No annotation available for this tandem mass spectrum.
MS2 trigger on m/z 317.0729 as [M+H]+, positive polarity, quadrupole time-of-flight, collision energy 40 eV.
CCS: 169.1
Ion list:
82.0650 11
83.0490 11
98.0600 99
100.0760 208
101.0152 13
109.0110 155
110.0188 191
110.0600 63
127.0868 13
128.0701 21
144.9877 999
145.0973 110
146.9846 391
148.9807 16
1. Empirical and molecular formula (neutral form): C13H17ClN2O3S
2. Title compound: 1-[2-(5-chlorothiophen-2-yl)propanoyl]-4-hydroxypiperidine-4-carboxamide
3. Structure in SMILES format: CC(C(=O)N1CCC(O)(C(N)=O)CC1)c1ccc(Cl)s1
